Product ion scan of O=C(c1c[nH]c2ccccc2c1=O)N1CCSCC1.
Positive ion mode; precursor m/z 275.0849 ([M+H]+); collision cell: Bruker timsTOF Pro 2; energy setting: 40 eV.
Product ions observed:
76.022	29 C2H6NS+
89.039	36
104.053	151 C4H10NS+
116.050	210 C8H6N+
128.050	63 C9H6N+
144.045	220 C9H6NO+
172.040	1000 C10H6NO2+
